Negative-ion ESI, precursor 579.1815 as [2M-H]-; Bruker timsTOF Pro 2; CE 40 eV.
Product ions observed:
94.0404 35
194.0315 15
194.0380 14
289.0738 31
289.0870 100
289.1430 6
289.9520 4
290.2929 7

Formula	C14H15ClN4O
Smiles	c1(Cl)cccc(C2CC2C(=O)NC(C)c2nc[nH]n2)c1
